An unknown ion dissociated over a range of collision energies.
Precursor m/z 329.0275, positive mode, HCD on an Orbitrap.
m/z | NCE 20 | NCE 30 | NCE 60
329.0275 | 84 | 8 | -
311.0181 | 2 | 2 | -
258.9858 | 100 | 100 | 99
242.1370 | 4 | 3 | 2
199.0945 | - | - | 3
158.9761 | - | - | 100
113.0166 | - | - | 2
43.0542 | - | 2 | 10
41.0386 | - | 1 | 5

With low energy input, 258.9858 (C10H9Cl2N2S+) is the prominent product ion; with high energy input, 158.9761 (C7H5Cl2+) is.
Question: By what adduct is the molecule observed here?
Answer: [M+H]+
Question: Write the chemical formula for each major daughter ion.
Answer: 258.9858 C10H9Cl2N2S+, 158.9761 C7H5Cl2+, 43.0542 C3H7+
Question: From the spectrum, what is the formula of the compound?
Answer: C14H14Cl2N2OS
Question: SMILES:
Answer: CC(C)C(=O)Nc1ncc(Cc2cccc(Cl)c2Cl)s1
